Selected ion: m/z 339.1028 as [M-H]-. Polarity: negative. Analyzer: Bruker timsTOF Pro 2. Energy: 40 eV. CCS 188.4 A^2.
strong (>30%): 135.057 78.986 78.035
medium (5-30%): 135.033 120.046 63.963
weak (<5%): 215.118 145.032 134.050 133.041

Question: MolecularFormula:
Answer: C15H20N2O5S
Question: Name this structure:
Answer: 5-[(2-methanesulfonylcyclohexyl)(methyl)carbamoyl]pyridine-2-carboxylic acid
Question: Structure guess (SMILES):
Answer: CN(C(=O)c1ccc(C(=O)O)nc1)C1CCCCC1S(C)(=O)=O
